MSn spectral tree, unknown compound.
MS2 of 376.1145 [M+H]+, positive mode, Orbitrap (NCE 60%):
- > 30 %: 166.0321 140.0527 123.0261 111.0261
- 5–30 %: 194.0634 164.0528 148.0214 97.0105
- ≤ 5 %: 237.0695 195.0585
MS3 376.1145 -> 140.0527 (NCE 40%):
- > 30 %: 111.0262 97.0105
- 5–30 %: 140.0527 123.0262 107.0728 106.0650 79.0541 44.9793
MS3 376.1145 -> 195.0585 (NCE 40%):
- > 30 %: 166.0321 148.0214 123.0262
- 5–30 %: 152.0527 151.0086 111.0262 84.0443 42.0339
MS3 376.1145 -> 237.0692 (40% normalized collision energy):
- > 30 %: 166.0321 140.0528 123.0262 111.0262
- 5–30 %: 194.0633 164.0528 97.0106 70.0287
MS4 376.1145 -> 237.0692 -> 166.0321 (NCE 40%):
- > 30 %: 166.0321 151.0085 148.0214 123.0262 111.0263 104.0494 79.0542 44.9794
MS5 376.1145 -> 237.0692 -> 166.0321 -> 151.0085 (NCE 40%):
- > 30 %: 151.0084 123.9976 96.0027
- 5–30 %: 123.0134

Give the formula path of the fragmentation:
C18H22N3O2S2+ -(C11H12N2O2S)-> C7H10NS+
C18H22N3O2S2+ -(C9H11NOS)-> C9H11N2OS+
C18H22N3O2S2+ -(C7H9NS)-> C11H13N2O2S+ -(C3H5NO)-> C8H8NOS+ -(CH3)-> C7H5NOS+
Provide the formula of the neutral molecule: C18H21N3O2S2
In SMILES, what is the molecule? O=C(CCNC(=O)N1CCc2sccc2C1)N1CCc2sccc2C1
